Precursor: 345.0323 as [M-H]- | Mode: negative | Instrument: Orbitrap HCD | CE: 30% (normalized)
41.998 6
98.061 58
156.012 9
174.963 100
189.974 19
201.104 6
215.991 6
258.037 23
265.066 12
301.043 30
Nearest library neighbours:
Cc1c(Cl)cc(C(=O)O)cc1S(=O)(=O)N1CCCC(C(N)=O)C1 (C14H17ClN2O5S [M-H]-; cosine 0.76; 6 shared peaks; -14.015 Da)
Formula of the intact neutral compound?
C13H15ClN2O5S
Interpreted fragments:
301.043 C12H14ClN2O3S-, 174.963 C6H4ClO2S-, 98.061 C5H8NO-
What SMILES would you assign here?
NC(=O)C1CCCN(S(=O)(=O)c2ccc(C(=O)O)cc2Cl)C1
